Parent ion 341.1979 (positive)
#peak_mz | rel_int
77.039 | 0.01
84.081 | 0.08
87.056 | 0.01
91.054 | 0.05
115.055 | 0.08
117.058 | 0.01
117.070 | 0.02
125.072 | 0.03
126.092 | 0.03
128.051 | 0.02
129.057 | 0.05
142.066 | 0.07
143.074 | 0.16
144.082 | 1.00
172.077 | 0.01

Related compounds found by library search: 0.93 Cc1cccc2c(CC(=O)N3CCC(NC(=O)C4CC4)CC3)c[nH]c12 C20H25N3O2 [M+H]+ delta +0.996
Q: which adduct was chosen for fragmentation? [M+H]+
Which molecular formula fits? C19H24N4O2
Assign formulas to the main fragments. 144.082 C10H10N+; 143.074 C10H9N+; 142.066 C10H8N+; 129.057 C9H7N+; 115.055 C9H7+; 91.054 C7H7+; 84.081 C5H10N+
Interpret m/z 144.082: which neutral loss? C9H15N3O2
Diagnostic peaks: 84.081 = tetrahydropyridinium (piperidine type)
Unsaturation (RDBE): 10
Molecular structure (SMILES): O=C1NCCN1C1CCN(C(=O)Cc2c[nH]c3cc(C)ccc23)CC1
MS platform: Bruker timsTOF Pro 2
Collision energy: 60 eV
CCS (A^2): 183.3
